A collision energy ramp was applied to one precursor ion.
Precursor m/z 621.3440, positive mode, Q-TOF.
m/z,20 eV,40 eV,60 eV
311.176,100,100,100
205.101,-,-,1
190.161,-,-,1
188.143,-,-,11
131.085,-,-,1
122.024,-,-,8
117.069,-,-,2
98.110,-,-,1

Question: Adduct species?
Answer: [2M+H]+
Question: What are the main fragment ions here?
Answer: 311.176 C19H23N2O2+, 188.143 C13H18N+
Question: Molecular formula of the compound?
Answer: C19H22N2O2
Question: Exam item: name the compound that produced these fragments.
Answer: 4-[4-(2-phenylethyl)piperidine-1-carbonyl]-1,2-dihydropyridin-2-one
Question: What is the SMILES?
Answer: O=C(c1cc[nH]c(=O)c1)N1CCC(CCc2ccccc2)CC1
